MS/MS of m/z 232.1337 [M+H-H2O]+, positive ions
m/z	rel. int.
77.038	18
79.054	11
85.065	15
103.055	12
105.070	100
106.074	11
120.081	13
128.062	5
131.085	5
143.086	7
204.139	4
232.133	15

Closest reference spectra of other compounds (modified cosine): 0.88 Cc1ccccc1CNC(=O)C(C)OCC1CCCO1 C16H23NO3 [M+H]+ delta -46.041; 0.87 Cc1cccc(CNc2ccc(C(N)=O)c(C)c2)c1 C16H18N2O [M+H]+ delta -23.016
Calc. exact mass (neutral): 249.1365
Q: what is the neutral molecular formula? C14H19NO3
Which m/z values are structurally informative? 77.038 = phenyl
Canonical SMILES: O=C(NCc1cccc(CO)c1)C1CCCCO1
MS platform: Bruker timsTOF Pro 2
Collision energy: stepped 20/40/60 eV
CCS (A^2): 150.9
